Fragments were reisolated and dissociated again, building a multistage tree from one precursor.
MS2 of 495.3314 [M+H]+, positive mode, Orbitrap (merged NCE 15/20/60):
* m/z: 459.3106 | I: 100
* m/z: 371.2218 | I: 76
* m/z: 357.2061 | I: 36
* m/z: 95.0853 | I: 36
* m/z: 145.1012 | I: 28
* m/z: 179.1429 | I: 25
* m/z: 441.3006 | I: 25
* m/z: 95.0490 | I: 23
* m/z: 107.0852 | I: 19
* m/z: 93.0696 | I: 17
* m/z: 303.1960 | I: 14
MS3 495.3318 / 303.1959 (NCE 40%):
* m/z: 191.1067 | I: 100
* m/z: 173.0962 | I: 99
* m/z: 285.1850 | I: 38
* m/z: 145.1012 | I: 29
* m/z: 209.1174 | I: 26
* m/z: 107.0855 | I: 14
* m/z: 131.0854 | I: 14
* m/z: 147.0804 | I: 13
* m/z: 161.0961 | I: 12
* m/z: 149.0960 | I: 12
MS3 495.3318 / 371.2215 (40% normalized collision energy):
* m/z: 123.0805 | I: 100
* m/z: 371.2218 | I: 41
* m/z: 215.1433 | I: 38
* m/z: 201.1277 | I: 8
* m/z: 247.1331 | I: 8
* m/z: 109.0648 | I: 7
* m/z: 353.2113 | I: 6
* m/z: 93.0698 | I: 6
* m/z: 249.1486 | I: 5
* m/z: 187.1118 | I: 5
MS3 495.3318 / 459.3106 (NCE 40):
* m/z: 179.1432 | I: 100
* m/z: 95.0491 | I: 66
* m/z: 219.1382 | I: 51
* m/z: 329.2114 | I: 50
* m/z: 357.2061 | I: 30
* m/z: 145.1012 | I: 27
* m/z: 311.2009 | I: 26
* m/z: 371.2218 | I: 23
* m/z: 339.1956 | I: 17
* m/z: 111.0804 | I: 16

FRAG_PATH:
C28H47O7+, minus C9H20O4 gives C19H27O3+
C28H47O7+, minus C5H16O3 gives C23H31O4+
C28H47O7+, minus H4O2 gives C28H43O5+
Formula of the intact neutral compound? C28H46O7. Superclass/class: Steroids and steroid derivatives / Bile acids, alcohols and derivatives. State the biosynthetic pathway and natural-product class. Terpenoids > Steroids > Ecdysteroids. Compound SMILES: CC(CC(O)C(C)(O)C1CCC2(O)C3=CC(=O)C4CC(O)C(O)CC4(C)C3CCC12C)C(C)(C)O. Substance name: Makisteron-A. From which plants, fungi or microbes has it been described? Taxus cuspidata, Rhaponticum carthamoides, Tinospora hainanensis and others.
